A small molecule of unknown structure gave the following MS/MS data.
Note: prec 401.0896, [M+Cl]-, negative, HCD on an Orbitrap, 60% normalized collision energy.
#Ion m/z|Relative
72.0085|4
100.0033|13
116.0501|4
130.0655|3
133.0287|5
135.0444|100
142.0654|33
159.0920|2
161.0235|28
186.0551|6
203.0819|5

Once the [M+Cl]- adduct is accounted for, M = 401.0896 - 34.9694 = 366.1202 Da.
Accurate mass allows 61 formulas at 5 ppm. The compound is C20H18N2O5 (-3.7 ppm, 13 rings plus double bonds).
So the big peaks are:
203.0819 C11H11N2O2-, loss of C9H7ClO3
186.0551 C11H8NO2-, loss of C9H10ClNO3
161.0235 C9H5O3-, loss of C11H13ClN2O2
142.0654 C10H8N-, loss of C10H10ClNO5
135.0444 C8H7O2-, loss of C12H11ClN2O3
133.0287 C8H5O2-, loss of C12H13ClN2O3
116.0501 C8H6N-, loss of C12H12ClNO5
100.0033 C3H2NO3-, loss of C17H16ClNO2
72.0085 C2H2NO2-, loss of C18H16ClNO3
Substructure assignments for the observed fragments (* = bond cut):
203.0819 *NC(Cc1c[nH]c2ccccc12)C(=O)O
186.0551 *C(Cc1c[nH]c2ccccc12)C(=O)O
161.0235 *C(=O)C=Cc1ccc(O)c(O)c1
142.0654 *C(*)Cc1c[nH]c2ccccc12
Everything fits N-Caffeoyltryptophan, C20H18N2O5, SMILES O=C(C=Cc1ccc(O)c(O)c1)NC(Cc1c[nH]c2ccccc12)C(=O)O.
What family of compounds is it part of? Organic acids and derivatives / Carboxylic acids and derivatives
